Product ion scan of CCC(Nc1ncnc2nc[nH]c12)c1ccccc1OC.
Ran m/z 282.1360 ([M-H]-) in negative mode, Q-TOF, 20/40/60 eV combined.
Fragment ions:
- major: 282.1363 [C15H16N5O-], 133.0397, 132.0319 [C5H2N5-]
- moderate: 238.0694, 250.1087 [C14H12N5-]
- minor: 221.0713, 223.0859, 148.0649
CCS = 178.2
